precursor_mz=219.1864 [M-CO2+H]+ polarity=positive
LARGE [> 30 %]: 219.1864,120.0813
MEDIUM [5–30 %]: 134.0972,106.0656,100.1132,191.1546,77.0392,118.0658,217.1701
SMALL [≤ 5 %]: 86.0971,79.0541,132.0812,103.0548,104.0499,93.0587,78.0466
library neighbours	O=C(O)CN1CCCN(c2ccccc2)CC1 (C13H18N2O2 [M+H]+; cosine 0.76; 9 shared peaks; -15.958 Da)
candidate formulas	C12H23FN2O3 (-1.2 ppm), C15H22N2O2 (+3.1 ppm), C10H23ClN6 (+6.4 ppm); 8 CHNOPSFCl formulas within 10 ppm
formula	C15H22N2O2
fragments	191.1546 C12H19N2+; 134.0972 C9H12N+; 120.0813 C8H10N+; 106.0656 C7H8N+; 100.1132 C6H14N+
neutral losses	C2H4 (ethylene) to 191.1546
diagnostic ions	77.0392 = phenyl
smiles	CCC(C(=O)O)N1CCCN(c2ccccc2)CC1
name	2-(4-phenyl-1,4-diazepan-1-yl)butanoic acid
instrument	Bruker timsTOF Pro 2
collision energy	stepped 20/40/60 eV
